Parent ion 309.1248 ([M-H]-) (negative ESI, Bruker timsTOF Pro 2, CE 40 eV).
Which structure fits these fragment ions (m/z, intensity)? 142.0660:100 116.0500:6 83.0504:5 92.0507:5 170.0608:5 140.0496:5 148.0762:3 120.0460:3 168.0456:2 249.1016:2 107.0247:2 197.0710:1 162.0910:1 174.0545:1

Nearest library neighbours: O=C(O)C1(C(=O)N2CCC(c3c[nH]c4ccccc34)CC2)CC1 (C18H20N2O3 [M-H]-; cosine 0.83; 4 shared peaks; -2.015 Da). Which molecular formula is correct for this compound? C18H18N2O3. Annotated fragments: 170.0608 C11H8NO-, 142.0660 C10H8N-, 140.0496 C10H6N-, 92.0507 C6H6N-, 83.0504 C5H7O-. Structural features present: amide; alcohol; benzene ring; pyridine. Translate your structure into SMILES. O=C(NC1CC12CC(O)C2)c1ccc(=O)n(-c2ccccc2)c1. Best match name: N-{5-hydroxyspiro[2.3]hexan-1-yl}-6-oxo-1-phenyl-1,6-dihydropyridine-3-carboxamide.
